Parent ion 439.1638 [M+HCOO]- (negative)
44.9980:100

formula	C20H27ClN2O4
smiles	CCC(O)(C(=O)N1CCC(C(=O)N2CCOCC2)CC1)c1cccc(Cl)c1
instrument	Orbitrap ID-X
collision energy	NCE 20
